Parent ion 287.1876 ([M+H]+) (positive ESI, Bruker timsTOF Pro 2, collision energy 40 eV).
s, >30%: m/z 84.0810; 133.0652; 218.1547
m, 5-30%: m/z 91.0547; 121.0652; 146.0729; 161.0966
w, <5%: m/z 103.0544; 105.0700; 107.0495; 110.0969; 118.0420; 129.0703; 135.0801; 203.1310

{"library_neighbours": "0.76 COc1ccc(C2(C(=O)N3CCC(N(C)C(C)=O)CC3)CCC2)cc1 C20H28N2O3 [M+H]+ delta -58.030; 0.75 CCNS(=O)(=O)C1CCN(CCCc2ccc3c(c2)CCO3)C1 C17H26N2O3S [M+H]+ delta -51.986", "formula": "C16H22N4O", "precursor_ion": "C16H23N4O+", "fragments": "218.1547 C14H20NO+; 161.0966 C11H13O+; 133.0652 C9H9O+; 121.0652 C8H9O+; 84.0810 C5H10N+", "name": "4-(4-methoxyphenyl)-1-[2-(1H-1,2,4-triazol-1-yl)ethyl]piperidine", "smiles": "COc1ccc(C2CCN(CCn3cncn3)CC2)cc1"}
